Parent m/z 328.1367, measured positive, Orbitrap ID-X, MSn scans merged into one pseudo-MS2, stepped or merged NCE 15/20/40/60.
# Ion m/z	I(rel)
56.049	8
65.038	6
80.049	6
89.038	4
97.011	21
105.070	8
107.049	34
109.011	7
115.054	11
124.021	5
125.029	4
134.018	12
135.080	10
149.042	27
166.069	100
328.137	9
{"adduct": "[M+H-H2O]+", "candidate_formulas": "C19H23NO3S (+0.4 ppm), C9H19ClF3N9 (-1.2 ppm), C19H21ClFN3 (-2.4 ppm); 30 CHNOPSFCl formulas within 5 ppm", "formula": "C19H23NO3S", "precursor_ion": "C19H22NO2S+", "diagnostic_ions": "107.049 = hydroxybenzyl", "smiles": "CCOc1ccc(CC(=O)NCC(O)(c2cccs2)C2CC2)cc1"}
